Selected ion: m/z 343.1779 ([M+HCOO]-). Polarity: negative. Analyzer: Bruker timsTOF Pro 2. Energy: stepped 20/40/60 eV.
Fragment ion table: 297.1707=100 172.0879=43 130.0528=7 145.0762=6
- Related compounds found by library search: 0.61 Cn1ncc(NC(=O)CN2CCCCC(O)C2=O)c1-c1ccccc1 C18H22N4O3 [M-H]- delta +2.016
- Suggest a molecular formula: C17H22N4O
- What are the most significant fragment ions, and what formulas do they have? 297.1707 C17H21N4O-; 172.0879 C10H10N3-; 145.0762 C9H9N2-
- Which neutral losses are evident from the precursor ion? CH2O2 (formic acid from the adduct) to 297.1707
- In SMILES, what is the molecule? Cc1c(NC(=O)NCC2(C)CCC2)cnn1-c1ccccc1
